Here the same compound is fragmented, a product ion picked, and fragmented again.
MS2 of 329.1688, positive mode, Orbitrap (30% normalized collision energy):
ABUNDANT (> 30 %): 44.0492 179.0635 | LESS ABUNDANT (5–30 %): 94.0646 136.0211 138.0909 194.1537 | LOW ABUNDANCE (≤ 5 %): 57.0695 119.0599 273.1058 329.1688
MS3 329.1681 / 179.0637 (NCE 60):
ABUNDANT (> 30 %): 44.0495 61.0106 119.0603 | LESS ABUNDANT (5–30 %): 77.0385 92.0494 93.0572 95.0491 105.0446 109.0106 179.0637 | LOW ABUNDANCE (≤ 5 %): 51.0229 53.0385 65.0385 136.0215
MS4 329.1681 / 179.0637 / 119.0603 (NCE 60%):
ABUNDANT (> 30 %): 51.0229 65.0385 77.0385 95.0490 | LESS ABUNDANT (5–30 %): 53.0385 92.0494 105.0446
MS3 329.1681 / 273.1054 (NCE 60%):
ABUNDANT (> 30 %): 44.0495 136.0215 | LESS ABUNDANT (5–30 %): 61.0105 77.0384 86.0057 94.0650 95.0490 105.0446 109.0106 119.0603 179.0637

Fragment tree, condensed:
C19H25N2OS+, minus C10H14O gives C9H11N2S+, minus C2H4S gives C7H7N2+
C19H25N2OS+, minus C4H8 gives C15H17N2OS+
Adduct	[M+H]+
Formula	C19H24N2OS
Smiles	N(C(=S)NCCOc1ccc(C(C)(C)C)cc1)c1ccccc1
